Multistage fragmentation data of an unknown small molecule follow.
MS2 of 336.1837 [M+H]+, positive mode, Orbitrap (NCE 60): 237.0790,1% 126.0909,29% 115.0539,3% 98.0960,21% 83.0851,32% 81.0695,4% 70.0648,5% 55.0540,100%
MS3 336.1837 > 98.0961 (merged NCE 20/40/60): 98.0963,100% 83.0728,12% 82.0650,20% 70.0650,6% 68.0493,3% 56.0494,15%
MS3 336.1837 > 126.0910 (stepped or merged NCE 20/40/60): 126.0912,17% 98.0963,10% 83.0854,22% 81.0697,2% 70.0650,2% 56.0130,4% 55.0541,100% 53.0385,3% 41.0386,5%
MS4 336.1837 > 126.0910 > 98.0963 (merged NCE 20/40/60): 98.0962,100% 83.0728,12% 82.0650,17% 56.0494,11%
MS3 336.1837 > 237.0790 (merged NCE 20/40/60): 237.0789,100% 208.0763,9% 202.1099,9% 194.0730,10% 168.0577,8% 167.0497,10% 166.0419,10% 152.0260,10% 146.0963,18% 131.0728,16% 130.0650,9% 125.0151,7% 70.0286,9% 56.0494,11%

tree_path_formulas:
C18H27ClN3O+ -(C12H15ClN2O)-> C6H12N+
C18H27ClN3O+ -(C11H15ClN2)-> C7H12NO+ -(CO)-> C6H12N+
C18H27ClN3O+ -(C6H13N)-> C12H14ClN2O+
Formula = C18H26ClN3O
Smiles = Cc1ccc(N2CCN(C(=O)N3CCCCCC3)CC2)cc1Cl
